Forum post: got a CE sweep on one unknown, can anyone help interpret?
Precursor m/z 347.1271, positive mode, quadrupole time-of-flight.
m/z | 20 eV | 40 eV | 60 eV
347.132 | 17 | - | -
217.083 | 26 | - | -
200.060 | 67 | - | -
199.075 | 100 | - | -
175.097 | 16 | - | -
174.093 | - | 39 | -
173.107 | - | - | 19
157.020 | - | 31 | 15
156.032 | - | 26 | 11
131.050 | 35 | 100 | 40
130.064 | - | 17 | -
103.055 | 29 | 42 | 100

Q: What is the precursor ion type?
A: [M+H]+
Q: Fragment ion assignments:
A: 200.060 C8H11ClN3O+, 174.093 C11H12NO+, 173.107 C11H13N2+, 156.032 C6H7ClN3+, 131.050 C9H7O+, 130.064 C9H8N+, 103.055 C8H7+
Q: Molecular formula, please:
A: C17H19ClN4O2
Q: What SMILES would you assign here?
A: C1(=O)CC(c2ccccc2)N(C(=O)c2nn(C)c(C)c2Cl)CCN1
